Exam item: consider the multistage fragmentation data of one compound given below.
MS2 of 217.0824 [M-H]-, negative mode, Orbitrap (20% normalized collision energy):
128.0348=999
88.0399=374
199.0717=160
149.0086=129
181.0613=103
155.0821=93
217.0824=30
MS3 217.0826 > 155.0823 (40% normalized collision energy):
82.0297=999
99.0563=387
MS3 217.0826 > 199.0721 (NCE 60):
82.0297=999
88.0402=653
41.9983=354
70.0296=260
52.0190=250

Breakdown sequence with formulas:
C8H13N2O5- -(CH2O3)-> C7H11N2O2-
C8H13N2O5- -(H2O)-> C8H11N2O4-
FORMULA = C8H14N2O5
NAME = Gamma-Glutamylalanine
SMILES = CC(NC(=O)CCC(N)C(=O)O)C(=O)O
